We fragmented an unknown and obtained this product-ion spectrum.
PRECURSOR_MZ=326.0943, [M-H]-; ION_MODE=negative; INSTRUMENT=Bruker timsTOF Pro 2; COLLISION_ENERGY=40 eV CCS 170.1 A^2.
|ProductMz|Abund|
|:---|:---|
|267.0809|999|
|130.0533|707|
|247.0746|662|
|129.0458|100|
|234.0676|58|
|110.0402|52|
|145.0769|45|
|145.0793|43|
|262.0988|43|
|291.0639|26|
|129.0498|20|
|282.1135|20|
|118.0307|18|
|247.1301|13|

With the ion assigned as [M-H]-, the free molecule has mass 326.0943 + 1.0073 = 327.1016.
Q: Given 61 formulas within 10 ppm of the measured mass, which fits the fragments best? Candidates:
C17H14FN3O3 -1.0 ppm, 98%
C13H18F4NO2P +1.4 ppm, 100%
C11H15FN7O2P +2.1 ppm, 100%
In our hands C17H14FN3O3 and C13H18F4NO2P covered the product ions equally; we went with C17H14FN3O3 (-1.0 ppm, RDBE 12).
Fragments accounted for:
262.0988 C16H12N3O-, loss of CHFO2
145.0769 C9H9N2-, loss of C8H4FNO3
130.0533 C8H6N2-, loss of C9H7FNO3
129.0458 C8H5N2-, loss of C9H8FNO3
110.0402 C6H5FN-, loss of C11H8N2O3
Formula C17H14FN3O3 - structure Cc1nc2cc(C(=O)Nc3cc(C(=O)O)ccc3F)ccc2n1C.
